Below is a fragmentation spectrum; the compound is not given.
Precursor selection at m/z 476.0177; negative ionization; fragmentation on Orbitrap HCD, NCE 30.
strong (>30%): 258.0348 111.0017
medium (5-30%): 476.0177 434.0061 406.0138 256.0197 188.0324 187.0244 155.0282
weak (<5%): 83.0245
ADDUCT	[M-H]-
FORMULA	C15H13F6N3O4S2
SMILES	CC(=O)Nc1nc(C)c(S(=O)(=O)Nc2ccc(C(O)(C(F)(F)F)C(F)(F)F)cc2)s1
